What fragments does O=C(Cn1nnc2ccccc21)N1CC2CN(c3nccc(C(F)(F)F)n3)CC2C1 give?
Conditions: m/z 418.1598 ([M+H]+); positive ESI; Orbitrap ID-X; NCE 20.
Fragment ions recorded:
390.1531=1.00
299.1116=0.67 C13H14F3N4O+
418.1585=0.22 C19H19F3N7O+
257.1012=0.17 C11H12F3N4+
190.0588=0.10 C7H7F3N3+
44.0496=0.09 C2H6N+
86.0602=0.08 C4H8NO+
132.0448=0.08 C8H6NO+
228.0757=0.06
134.0600=0.06 C8H8NO+
226.0592=0.06 C10H7F3N3+
